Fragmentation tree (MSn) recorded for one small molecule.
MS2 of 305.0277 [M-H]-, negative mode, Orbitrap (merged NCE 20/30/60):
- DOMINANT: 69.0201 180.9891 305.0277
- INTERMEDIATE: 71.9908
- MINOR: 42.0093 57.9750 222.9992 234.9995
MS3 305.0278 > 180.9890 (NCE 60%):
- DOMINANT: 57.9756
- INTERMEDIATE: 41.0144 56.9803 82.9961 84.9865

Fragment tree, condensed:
C11H9N6OS2- -(C4H4N4O)-> C7H5N2S2-
Q: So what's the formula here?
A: C11H10N6OS2
Q: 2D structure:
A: O=C(CCn1cnnn1)Nc1nc(-c2cccs2)cs1
